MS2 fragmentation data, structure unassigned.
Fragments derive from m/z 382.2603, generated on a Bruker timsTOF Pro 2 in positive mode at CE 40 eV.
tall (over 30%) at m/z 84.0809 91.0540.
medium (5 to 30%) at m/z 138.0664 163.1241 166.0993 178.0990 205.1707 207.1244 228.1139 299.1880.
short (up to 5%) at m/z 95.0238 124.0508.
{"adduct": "[M+H]+", "formula": "C22H31N5O", "name": "4-benzyl-5-methyl-1-[1-(piperidin-3-yl)-1H-pyrazole-3-carbonyl]-1,4-diazepane", "smiles": "CC1CCN(C(=O)c2ccn(C3CCCNC3)n2)CCN1Cc1ccccc1"}
